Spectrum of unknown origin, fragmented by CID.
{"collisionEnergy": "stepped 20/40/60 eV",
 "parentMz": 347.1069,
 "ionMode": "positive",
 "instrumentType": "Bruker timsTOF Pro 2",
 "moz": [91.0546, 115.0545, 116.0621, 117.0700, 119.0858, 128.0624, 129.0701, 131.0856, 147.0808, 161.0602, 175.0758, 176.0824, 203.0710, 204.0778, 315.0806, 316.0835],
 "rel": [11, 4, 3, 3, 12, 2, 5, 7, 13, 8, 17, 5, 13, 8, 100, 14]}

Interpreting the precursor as [M+H]+ gives M = 347.1069 - 1.0073, i.e. 346.0996 Da.
Mass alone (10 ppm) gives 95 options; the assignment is C17H18N2O4S, error +2.6 ppm, RDBE 10.
Key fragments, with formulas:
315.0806 C16H15N2O3S+, loss of methanol (CH4O)
204.0778 C12H12O3+, loss of C5H7N2OS
203.0710 C12H11O3+, loss of C5H8N2OS
175.0758 C11H11O2+, loss of C6H8N2O2S
147.0808 C10H11O+, loss of C7H8N2O3S
Structural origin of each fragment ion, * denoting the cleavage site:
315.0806 *C(C)c1nsc(Oc2ccc3c(C(C)C)cc(=O)oc3c2)n1
204.0778 *Oc1ccc2c(C(C)C)cc(=O)oc2c1
203.0710 *Oc1ccc2c(C(C)C)cc(=O)oc2c1
Annotation: CC(C)c1cc(=O)oc2cc(Oc3nc(C(C)OC)ns3)ccc12, C17H18N2O4S
